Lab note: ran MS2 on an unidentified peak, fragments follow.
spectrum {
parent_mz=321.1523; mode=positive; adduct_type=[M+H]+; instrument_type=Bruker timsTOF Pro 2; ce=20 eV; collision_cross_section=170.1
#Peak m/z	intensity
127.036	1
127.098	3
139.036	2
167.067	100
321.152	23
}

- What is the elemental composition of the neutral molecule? C16H18F2N4O
- Give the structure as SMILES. CN(Cc1ncnn1C)C(=O)C1(c2ccc(F)cc2F)CCC1
- Library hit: 1-(2,4-difluorophenyl)-N-methyl-N-[(1-methyl-1H-1,2,4-triazol-5-yl)methyl]cyclobutane-1-carboxamide
